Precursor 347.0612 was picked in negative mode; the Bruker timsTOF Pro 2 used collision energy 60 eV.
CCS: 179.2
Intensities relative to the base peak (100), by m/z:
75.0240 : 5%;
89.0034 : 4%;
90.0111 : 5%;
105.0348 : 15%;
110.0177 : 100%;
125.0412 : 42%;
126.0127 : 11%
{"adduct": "[M-H]-", "formula": "C15H13FN4O3S", "smiles": "COc1ccc(S(=O)(=O)Nc2cc(-c3ccncc3)n[nH]2)cc1F", "name": "3-fluoro-4-methoxy-N-[3-(pyridin-4-yl)-1H-pyrazol-5-yl]benzene-1-sulfonamide"}
